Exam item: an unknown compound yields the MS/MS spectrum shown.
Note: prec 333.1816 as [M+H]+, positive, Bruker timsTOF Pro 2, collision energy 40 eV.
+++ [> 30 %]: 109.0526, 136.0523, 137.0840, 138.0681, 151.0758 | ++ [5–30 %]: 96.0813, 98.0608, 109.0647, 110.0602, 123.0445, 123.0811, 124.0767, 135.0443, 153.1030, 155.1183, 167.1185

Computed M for [M+H]+: 333.1816 - 1.0073 = 332.1743
Neutral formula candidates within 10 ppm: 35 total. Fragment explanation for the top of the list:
C11H24N8O2S +0.1 ppm, 100%
C18H24N2O4 +2.2 ppm, 100%
C12H25N6O3P +5.3 ppm, 100%
C11H21FN8O3 +6.8 ppm, 100%
Coverage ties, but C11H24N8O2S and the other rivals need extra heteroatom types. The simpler C18H24N2O4 is right (+2.2 ppm; RDBE 8).
Which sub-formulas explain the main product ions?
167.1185 C9H15N2O+, loss of C9H10O3
155.1183 C8H15N2O+, loss of C10H10O3
153.1030 C8H13N2O+, loss of C10H12O3
151.0758 C9H11O2+, loss of C9H14N2O2
138.0681 C8H10O2+, loss of C10H15N2O2
137.0840 C8H11NO+, loss of C10H14NO3
136.0523 C8H8O2+, loss of C10H17N2O2
123.0445 C7H7O2+, loss of C11H18N2O2
109.0526 C6H7NO+, loss of C12H18NO3
Explained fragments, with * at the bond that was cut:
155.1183 *N1CCCC2C(=O)N(C)CC21
153.1030 *N1CCCC2C(=O)N(C)CC21
151.0758 *COc1ccc(C)cc1OC
138.0681 *Oc1ccc(C)cc1OC
Compound: COc1cc(C)ccc1OCC(=O)N1CCCC2C(=O)N(C)CC21; Formula: C18H24N2O4
Why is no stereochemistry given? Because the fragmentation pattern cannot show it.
